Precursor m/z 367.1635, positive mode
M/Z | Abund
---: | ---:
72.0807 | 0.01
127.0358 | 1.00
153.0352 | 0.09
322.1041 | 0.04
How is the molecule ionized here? [M+H]+. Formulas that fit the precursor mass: C14H27FN4O2S2 (+0.8 ppm), C19H21F3N2O2 (+1.9 ppm), C15H26O10 (+9.9 ppm); 85 CHNOPSFCl formulas within 10 ppm. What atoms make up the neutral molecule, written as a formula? C19H21F3N2O2. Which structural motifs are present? amide; methoxy; tertiary amine; benzene ring; aryl fluoride. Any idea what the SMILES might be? COc1ccc(F)cc1C(=O)N(CCN(C)C)Cc1ccc(F)cc1F. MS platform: Bruker timsTOF Pro 2. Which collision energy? 40 eV. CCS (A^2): 181.0.
